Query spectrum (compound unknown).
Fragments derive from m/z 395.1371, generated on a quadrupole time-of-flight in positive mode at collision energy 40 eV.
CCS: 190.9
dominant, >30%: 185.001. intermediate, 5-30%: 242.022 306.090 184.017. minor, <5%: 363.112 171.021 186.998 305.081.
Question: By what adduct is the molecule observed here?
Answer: [M+H]+
Question: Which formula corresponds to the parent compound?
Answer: C19H23ClN2O5
Question: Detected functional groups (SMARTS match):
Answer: amide, methoxy, benzene ring, pyrrolidine, aryl chloride
Question: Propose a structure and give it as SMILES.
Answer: COc1cc(C(=O)N2CC3CC4CC3C2C4OC)cc(Cl)c1OCC(N)=O
